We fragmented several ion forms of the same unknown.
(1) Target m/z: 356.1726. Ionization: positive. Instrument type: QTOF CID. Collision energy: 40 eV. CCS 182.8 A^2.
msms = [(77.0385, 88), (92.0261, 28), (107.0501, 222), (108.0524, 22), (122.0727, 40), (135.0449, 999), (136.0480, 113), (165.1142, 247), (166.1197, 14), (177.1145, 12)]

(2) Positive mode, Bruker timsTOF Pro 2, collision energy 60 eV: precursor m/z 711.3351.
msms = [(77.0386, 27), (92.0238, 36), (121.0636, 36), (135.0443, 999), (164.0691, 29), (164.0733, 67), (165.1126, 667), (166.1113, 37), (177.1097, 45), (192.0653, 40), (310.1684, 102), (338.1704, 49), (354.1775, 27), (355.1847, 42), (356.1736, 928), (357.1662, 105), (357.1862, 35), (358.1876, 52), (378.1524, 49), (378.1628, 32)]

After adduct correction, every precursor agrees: 355.1653 from 356.1726 as [M+H]+, 355.1639 from 711.3351 as [2M+H]+.
Question: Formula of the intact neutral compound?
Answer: C18H21N5O3
Question: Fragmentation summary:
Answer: from the [2M+H]+ precursor, 356.1736 C18H22N5O3+, 310.1684 C17H20N5O+, 192.0653 C10H10NO3+, 135.0443 C8H7O2+, 92.0238 C4H2N3+
Question: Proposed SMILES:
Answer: COc1cccc(C(=O)NCC(=O)N2CCn3c(nnc3C3CC3)C2)c1
